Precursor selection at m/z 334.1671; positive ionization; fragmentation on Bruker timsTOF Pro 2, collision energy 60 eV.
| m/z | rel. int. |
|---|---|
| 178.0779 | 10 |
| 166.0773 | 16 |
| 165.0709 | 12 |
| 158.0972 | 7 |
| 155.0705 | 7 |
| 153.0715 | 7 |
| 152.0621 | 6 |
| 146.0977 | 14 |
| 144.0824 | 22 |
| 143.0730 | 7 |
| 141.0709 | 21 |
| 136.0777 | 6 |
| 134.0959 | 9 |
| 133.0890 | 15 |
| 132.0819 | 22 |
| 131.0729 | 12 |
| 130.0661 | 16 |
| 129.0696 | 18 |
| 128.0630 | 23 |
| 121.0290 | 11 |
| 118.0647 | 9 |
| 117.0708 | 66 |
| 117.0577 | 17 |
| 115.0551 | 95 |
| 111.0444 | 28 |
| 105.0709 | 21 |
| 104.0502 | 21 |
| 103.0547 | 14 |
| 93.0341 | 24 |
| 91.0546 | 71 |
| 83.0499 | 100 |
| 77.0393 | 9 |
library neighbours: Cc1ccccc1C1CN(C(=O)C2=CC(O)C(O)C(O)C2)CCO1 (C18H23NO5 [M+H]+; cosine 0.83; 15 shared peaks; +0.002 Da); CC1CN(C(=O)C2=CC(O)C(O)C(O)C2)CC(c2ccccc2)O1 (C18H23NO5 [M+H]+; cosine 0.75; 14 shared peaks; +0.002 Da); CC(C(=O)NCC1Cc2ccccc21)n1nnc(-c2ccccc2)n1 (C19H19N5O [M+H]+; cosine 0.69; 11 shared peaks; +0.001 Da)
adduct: [M+H]+
candidate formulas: C10H25ClFN5O4 (+5.7 ppm), C9H25FN5O5P (+6.3 ppm), C18H23NO5 (+6.6 ppm); 36 CHNOPSFCl formulas within 10 ppm
formula: C18H23NO5
fragments: 115.0551 C9H7+; 91.0546 C7H7+; 83.0499 C5H7O+
groups: amide; alcohol; benzene ring; morpholine
smiles: CC1(c2ccccc2)CN(C(=O)C2=CC(O)C(O)C(O)C2)CCO1
